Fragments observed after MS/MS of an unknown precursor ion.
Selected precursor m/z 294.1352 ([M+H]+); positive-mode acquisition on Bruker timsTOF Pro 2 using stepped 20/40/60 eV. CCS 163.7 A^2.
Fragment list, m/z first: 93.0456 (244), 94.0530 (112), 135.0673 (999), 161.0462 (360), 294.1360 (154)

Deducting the [M+H]+ adduct from the precursor gives 294.1352 - 1.0073 = 293.1279 Da.
We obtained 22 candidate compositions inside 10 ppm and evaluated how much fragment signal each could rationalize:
C16H15N5O +0.9 ppm, 100%
C13H16FN5O2 -3.0 ppm, 100%
C14H20N3O2P -4.7 ppm, 100%
C11H15F4N5 +5.3 ppm, 100%
C15H20ClN3O -5.3 ppm, 100%
Equal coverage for C16H15N5O and C11H15F4N5 in the MS/MS; the formula we report is C16H15N5O (+0.9 ppm, RDBE 12).
So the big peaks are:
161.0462 C7H5N4O+, loss of C9H11N
135.0673 C6H7N4+, loss of C10H9NO
Fragment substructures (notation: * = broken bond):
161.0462 *C(=O)Nc1nnc2ccccn12
135.0673 *Nc1nnc2ccccn12
So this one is 3-(2,3-dihydro-1H-inden-2-yl)-1-{[1,2,4]triazolo[4,3-a]pyridin-3-yl}urea, C16H15N5O, with SMILES O=C(Nc1nnc2ccccn12)NC1Cc2ccccc2C1.
